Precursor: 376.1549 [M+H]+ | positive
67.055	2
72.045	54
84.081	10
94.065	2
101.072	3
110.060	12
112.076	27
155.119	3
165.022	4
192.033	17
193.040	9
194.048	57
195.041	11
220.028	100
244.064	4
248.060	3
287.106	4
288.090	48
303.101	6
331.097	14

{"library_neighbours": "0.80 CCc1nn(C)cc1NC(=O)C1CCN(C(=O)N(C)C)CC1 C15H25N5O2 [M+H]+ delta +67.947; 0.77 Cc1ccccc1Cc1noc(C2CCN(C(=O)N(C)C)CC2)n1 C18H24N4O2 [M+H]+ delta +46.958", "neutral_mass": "375.1462", "candidate_formulas": "C16H27ClN3O3P (-0.6 ppm), C18H22ClN5O2 (+3.8 ppm), C15H26Cl2F3N3 (+5.4 ppm), C23H22ClN3 (-6.9 ppm), C15H28F3NO2S2 (-9.9 ppm); 90 CHNOPSFCl formulas within 10 ppm", "formula": "C18H22ClN5O2", "fragments": "220.028 C10H7ClN3O+, 194.048 C9H9ClN3+, 72.045 C3H6NO+", "rdbe": "10", "smiles": "CN(C)C(=O)N1CCC(C(=O)Nc2ccc(-n3ccnc3)c(Cl)c2)CC1", "instrument": "Bruker timsTOF Pro 2", "collision_energy": "40 eV"}
